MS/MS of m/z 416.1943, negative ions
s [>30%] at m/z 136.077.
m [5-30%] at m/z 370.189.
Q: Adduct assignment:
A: [M+HCOO]-
Q: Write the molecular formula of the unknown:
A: C19H25N5O3
Q: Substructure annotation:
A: amide; pyrrolidine; pyrazole
Q: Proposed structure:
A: CC(=O)NC1CN(C(=O)c2noc3c2CCCCC3)CC1c1ccnn1C
Q: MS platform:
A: Bruker timsTOF Pro 2
Q: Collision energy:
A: 40 eV
Q: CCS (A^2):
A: 199.1
